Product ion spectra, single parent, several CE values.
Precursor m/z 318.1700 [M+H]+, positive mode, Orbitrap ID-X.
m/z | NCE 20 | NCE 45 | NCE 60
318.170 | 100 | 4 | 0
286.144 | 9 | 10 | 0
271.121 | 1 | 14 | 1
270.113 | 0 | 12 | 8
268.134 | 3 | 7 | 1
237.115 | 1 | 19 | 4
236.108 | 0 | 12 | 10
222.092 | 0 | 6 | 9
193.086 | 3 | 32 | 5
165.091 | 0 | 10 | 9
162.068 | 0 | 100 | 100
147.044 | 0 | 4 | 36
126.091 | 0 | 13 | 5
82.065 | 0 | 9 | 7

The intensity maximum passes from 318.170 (C18H24NO4+) at low energy to 162.068 (C10H10O2+) at high energy.
FRAGMENTS	271.121 C16H17NO3+, 270.113 C16H16NO3+, 237.115 C16H15NO+, 236.108 C16H14NO+, 193.086 C11H13O3+, 162.068 C10H10O2+, 147.044 C9H7O2+, 126.091 C7H12NO+
FORMULA	C18H23NO4
CLASS	Organoheterocyclic compounds > Quinolines and derivatives > Benzoquinolines
SMILES	COc1cc2c(cc1OC)C1C(O)C(OC)C=C3CCN(C2)C31
NAME	Galanthine
MAIN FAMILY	Amaryllidaceae
